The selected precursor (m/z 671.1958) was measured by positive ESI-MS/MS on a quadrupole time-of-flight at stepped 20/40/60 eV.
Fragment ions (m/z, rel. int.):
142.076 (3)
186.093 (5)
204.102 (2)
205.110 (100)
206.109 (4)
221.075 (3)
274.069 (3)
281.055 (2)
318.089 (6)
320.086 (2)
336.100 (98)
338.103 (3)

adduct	[2M+H]+
precursor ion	C30H35N6O8S2+
fragments	186.093 C12H12NO+
formula	C15H17N3O4S
groups	carboxylic acid; aniline nitrogen; sulfonamide; benzene ring; imidazole
smiles	O=C(O)CCC1Cc2ccccc2N(S(=O)(=O)c2c[nH]cn2)C1
name	3-[1-(1H-imidazole-4-sulfonyl)-1,2,3,4-tetrahydroquinolin-3-yl]propanoic acid
